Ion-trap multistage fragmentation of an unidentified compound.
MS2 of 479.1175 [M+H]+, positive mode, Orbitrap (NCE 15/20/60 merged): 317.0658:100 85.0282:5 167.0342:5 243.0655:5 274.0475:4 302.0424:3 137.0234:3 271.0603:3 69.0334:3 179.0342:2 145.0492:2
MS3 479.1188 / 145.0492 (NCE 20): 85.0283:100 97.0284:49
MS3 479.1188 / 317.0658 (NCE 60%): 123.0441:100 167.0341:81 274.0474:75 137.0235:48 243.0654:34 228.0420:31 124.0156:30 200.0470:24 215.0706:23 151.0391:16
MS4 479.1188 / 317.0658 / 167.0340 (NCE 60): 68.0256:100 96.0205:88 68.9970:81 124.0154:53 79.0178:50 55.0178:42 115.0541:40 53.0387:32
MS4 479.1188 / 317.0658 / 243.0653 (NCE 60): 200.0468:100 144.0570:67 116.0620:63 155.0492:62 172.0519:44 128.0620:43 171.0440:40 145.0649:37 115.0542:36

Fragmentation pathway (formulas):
C22H23O12+, minus C16H14O8 gives C6H9O4+
C22H23O12+, minus C6H10O5 gives C16H13O7+, minus C2H2O3 gives C14H11O4+
Which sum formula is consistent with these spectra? C22H22O12
State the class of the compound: Flavonoid glycosides
Molecule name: Rhamnetin 3-O-
Please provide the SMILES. c1c(OC)cc2oc(-c3ccc(O)c(O)c3)c(OC3OC(CO)C(O)C(O)C3O)c(=O)c2c1O
